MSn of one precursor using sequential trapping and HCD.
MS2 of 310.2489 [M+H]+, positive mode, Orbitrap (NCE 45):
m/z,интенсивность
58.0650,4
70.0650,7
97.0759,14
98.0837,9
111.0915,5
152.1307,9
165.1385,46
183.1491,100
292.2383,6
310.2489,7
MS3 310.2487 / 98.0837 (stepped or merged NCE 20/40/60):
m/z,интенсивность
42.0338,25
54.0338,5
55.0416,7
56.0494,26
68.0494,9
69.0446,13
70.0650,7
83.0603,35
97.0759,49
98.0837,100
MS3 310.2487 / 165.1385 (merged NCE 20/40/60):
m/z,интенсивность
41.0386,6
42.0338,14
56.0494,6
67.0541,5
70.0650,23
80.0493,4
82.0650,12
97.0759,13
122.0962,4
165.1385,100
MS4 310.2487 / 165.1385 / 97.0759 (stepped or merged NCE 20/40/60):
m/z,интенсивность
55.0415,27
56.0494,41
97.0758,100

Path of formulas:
C17H32N3O2+, minus C12H22NO2 gives C5H10N2+
C17H32N3O2+, minus C7H15NO2 gives C10H17N2+, minus C5H8 gives C5H9N2+
Formula	C17H31N3O2
Smiles	O=C(CN1CCN(CC(O)C2CC2)CC1)N1CCCCCC1
